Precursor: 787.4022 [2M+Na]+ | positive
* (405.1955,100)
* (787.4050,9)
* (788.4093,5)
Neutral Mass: 382.2057
Formula: C23H27FN2O2
Rdbe: 11
Instrument: Bruker timsTOF Pro 2
Collision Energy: 20 eV
Ccs: 279.9
